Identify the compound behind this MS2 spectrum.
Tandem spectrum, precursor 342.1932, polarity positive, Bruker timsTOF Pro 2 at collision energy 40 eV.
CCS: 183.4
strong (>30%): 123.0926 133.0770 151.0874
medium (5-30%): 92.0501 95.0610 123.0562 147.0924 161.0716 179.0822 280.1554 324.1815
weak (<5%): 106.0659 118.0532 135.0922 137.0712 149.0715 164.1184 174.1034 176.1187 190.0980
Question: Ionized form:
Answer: [M+H]+
Question: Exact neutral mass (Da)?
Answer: 341.1852
Question: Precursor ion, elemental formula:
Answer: C18H24N5O2+
Question: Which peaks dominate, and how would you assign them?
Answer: 151.0874 C8H11N2O+, 133.0770 C8H9N2+, 123.0926 C7H11N2+
Question: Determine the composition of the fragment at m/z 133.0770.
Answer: C8H9N2+
Question: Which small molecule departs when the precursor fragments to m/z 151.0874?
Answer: C10H13N3O
Question: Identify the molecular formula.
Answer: C18H23N5O2
Question: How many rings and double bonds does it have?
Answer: 10
Question: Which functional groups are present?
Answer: amide, aniline nitrogen, pyridine, pyrrolidine, pyrazole
Question: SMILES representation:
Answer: Cn1cc(C(=O)Nc2ccc(N3CCCC3)cn2)c(C2CCOC2)n1
